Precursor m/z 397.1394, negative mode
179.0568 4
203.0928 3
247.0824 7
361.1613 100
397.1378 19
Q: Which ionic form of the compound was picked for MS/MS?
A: [M+Cl]-
Q: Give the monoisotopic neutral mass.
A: 362.1703
Q: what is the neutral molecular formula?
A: C16H22N6O4
Q: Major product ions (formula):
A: 361.1613 C16H21N6O4-, 179.0568 C7H7N4O2-
Q: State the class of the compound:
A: Organic acids and derivatives > Carboxylic acids and derivatives > Amino acids, peptides, and analogues
Q: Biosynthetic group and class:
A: Amino acids and Peptides / Small peptides / Tripeptides
Q: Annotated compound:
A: protirelin
Q: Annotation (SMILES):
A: NC(=O)C1CCCN1C(=O)C(Cc1cnc[nH]1)NC(=O)C1CCC(=O)N1
Q: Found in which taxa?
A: Homo sapiens
Q: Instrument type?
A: Orbitrap ID-X
Q: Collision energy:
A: NCE 15
